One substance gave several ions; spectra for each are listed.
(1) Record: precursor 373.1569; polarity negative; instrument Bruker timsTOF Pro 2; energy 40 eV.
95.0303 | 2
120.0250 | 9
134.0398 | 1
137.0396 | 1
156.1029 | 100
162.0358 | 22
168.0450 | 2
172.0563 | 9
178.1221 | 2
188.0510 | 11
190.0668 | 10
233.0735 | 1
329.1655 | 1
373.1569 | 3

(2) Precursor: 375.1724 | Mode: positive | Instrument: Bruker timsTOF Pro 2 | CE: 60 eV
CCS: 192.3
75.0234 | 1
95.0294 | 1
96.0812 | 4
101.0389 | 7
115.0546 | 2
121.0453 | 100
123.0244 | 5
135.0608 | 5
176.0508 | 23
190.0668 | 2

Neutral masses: 374.1642 from 373.1569 as [M-H]-, 374.1651 from 375.1724 as [M+H]+.
1. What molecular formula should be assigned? C20H23FN2O4
2. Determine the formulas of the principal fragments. from the [M+H]+ precursor, 176.0508 C10H7FNO+, 96.0812 C6H10N+
3. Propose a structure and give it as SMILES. O=C(O)CCC1CCCN(C(=O)CCc2ncc(-c3ccc(F)cc3)o2)C1
4. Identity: 3-(1-{3-[5-(4-fluorophenyl)-1,3-oxazol-2-yl]propanoyl}piperidin-3-yl)propanoic acid
